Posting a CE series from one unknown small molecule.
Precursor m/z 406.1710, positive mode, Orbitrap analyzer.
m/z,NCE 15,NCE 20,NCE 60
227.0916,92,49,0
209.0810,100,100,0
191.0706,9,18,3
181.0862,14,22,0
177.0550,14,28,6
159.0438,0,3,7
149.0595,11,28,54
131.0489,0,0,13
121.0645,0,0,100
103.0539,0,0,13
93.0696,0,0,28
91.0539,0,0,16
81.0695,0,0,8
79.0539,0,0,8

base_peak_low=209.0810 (C11H13O4+); base_peak_high=121.0645 (C8H9O+)
Q: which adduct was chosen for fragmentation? [M+NH4]+
Product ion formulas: 227.0916 C11H15O5+; 209.0810 C11H13O4+; 191.0706 C11H11O3+; 181.0862 C10H13O3+; 177.0550 C10H9O3+; 149.0595 C9H9O2+; 131.0489 C9H7O+; 121.0645 C8H9O+
Based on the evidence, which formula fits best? C17H24O10
Chemotaxonomic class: Prenol lipids / Terpene glycosides
npclassifier: Terpenoids > Monoterpenoids
Compound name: Geniposide
Molecular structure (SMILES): COC(=O)C1=COC(OC2OC(CO)C(O)C(O)C2O)C2C(CO)=CCC12
